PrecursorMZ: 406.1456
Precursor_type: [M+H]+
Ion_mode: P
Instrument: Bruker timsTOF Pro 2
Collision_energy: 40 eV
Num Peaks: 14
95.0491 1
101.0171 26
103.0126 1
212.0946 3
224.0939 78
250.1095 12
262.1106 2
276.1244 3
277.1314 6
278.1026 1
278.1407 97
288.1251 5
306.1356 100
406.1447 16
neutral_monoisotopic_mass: 405.1372. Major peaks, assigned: 306.1356 C17H16N5O+, 278.1407 C16H16N5+, 250.1095 C14H12N5+, 224.0939 C12H10N5+, 101.0171 C3H5N2S+. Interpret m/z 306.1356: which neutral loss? C3H4N2S. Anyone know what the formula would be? C20H19N7OS. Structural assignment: O=C(Nc1nccs1)C1CCN(c2ncnc3c2cnn3-c2ccccc2)CC1.
